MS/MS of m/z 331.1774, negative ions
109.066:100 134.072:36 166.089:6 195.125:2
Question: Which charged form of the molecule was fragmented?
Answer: [M-H]-
Question: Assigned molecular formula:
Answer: C17H24N4O3
Question: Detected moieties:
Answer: amide, furan
Question: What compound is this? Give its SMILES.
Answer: CCc1oc(C(=O)N(C)CC2OCCC2c2nc(C)n[nH]2)cc1C
Question: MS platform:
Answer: Bruker timsTOF Pro 2
Question: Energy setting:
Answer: 40 eV
Question: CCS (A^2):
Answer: 191.8
